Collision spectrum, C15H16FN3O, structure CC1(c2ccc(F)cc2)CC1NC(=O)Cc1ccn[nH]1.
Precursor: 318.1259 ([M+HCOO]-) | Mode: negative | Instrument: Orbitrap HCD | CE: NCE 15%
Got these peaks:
44.9977	10
124.0512	6
272.1204	100
